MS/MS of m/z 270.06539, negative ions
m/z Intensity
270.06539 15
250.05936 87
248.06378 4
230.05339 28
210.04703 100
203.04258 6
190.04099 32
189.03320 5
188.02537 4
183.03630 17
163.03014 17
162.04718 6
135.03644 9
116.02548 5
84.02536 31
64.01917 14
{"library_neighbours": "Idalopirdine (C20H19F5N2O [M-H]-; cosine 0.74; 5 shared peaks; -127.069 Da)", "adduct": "[M-H]-", "candidate_formulas": "C12H9F4N3 (-2.2 ppm), C7H15FN3O5P (-2.5 ppm), C7H15F2N5S2 (-3.8 ppm); 13 CHNOPSFCl formulas within 5 ppm", "formula": "C12H9F4N3", "neutral_losses": "FH (hydrogen fluoride) to 250.05936", "rdbe": "8", "smiles": "FC(F)(F)C1CC1Nc1ncnc2ccc(F)cc12", "instrument": "Orbitrap ID-X, MSn scans merged into one pseudo-MS2", "collision_energy": "merged NCE 15/20/40/60"}
